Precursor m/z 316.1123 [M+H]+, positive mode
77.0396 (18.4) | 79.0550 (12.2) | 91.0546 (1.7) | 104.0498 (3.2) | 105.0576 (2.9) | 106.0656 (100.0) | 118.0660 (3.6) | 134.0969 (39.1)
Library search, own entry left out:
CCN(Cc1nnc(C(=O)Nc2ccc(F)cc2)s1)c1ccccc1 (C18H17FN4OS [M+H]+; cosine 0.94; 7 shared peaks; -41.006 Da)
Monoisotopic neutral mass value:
315.1041
Candidate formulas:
C16H17N3O2S (+2.8 ppm), C13H13N7O3 (-9.4 ppm), C10H22ClN3O4S (+9.7 ppm); 49 CHNOPSFCl formulas within 10 ppm
Write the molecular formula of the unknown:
C16H17N3O2S
Assign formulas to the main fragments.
134.0969 C9H12N+, 118.0660 C8H8N+, 106.0656 C7H8N+, 104.0498 C7H6N+, 79.0550 C6H7+, 77.0396 C6H5+
Structure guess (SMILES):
N1=C(CN(CC)c2ccccc2)NS(=O)(=O)c2ccccc21
Instrument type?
Bruker timsTOF Pro 2
Which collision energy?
60 eV
CCS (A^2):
173.5
